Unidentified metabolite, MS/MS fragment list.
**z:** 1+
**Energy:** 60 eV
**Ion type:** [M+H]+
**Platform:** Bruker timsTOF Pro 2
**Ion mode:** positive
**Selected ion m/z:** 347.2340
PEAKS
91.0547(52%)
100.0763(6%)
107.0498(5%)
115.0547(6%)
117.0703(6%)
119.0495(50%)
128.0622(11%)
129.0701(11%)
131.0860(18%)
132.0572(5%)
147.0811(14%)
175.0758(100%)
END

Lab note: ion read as [M+H]+, so M = 347.2340 - 1.0073 = 346.2267 Da.
The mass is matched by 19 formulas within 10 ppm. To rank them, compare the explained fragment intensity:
C20H30N2O3 +3.1 ppm, 100%
C17H32ClFN4 -9.3 ppm, 64%
C25H30O -8.5 ppm, 63%
C13H30N8OS +1.1 ppm, 57%
C10H28F2N8O3 +4.3 ppm, 39%
Formula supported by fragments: C20H30N2O3, +3.1 ppm, RDBE 7.
Major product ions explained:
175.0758 C11H11O2+, loss of C9H20N2O
147.0811 C10H11O+, loss of C10H20N2O2
131.0860 C10H11+, loss of C10H20N2O3
129.0701 C10H9+, loss of C10H22N2O3
128.0622 C10H8+, loss of C10H23N2O3
119.0495 C8H7O+, loss of C12H24N2O2
91.0547 C7H7+, loss of C13H24N2O3; benzyl/tropylium
Interpreted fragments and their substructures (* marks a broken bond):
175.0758 *C(=O)c1cccc(C2CCOC2)c1
147.0811 *c1cccc(C2CCOC2)c1
ID: CC(C)C(CNC(=O)c1cccc(C2CCOC2)c1)N1CCOCC1  FORMULA: C20H30N2O3
Stereo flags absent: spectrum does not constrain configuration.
